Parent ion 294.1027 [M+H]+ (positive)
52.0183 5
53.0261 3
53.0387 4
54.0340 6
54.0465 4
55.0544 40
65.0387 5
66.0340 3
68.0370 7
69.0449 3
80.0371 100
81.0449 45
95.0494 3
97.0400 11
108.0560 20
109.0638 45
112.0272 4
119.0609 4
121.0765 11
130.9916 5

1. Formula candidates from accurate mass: C12H15N5O2S (+2.7 ppm), C9H13F6N3O (-2.9 ppm), C17H12FN3O (-3.5 ppm), C9H19ClF3N3S (+4.8 ppm); 19 CHNOPSFCl formulas within 5 ppm
2. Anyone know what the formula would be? C12H15N5O2S
3. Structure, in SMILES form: CN(c1cnccn1)S(=O)(=O)c1cnn(C2CCC2)c1
4. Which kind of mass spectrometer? Orbitrap ID-X
5. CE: NCE 60
